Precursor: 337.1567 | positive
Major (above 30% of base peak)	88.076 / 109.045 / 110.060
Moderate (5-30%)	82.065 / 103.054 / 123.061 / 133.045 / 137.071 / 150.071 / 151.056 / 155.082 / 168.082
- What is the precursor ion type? [M+H]+
- Formula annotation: C17H21FN2O4
- For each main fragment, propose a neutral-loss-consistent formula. 151.056 C9H8FO+, 150.071 C9H9FN+, 137.071 C7H9N2O+, 123.061 C8H8F+, 110.060 C6H8NO+, 109.045 C7H6F+, 103.054 C8H7+, 88.076 C4H10NO+
- Annotation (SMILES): COCCN1CC(C(=O)NC2(c3ccccc3F)COC2)CC1=O
- Record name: N-[3-(2-fluorophenyl)oxetan-3-yl]-1-(2-methoxyethyl)-5-oxopyrrolidine-3-carboxamide
- Which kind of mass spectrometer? Bruker timsTOF Pro 2
- Energy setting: 40 eV
- CCS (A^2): 177.8
